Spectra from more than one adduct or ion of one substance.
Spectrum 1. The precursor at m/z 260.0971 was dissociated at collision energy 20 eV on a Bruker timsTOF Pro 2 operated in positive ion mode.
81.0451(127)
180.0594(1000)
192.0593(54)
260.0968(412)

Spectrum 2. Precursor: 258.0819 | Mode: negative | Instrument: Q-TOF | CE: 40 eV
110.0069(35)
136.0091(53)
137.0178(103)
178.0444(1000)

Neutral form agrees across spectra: 259.0898 from 260.0971 as [M+H]+; 259.0892 from 258.0819 as [M-H]-.
Formula: C12H13N5S
Fragments: from the [M-H]- precursor, 178.0444 C8H8N3S-
Smiles: Cc1nc(NCc2ncc[nH]2)c2c(C)csc2n1
